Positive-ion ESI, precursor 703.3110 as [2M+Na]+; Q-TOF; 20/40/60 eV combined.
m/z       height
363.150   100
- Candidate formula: C17H22F2N2O3
- In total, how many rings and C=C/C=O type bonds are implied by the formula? 7
